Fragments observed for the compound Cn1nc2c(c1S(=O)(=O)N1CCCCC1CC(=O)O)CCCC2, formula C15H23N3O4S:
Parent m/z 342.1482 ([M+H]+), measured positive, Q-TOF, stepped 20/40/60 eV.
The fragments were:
Large [over 30%]: 199.054 [C8H11N2O2S+] / 282.128 [C13H20N3O2S+] / 342.149 [C15H24N3O4S+] | Medium [5 to 30%]: 84.081 [C5H10N+] / 93.045 [C5H5N2+] / 94.066 [C6H8N+] / 95.064 / 121.077 [C7H9N2+] / 135.092 [C8H11N2+] / 137.108 [C8H13N2+] / 151.087 / 164.038 [C5H10NO3S+] | Small [up to 5%]: 81.058 [C5H7N+] / 107.061 [C6H7N2+] / 108.068 [C6H8N2+] / 181.044 [C8H9N2OS+]
CCS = 172.1
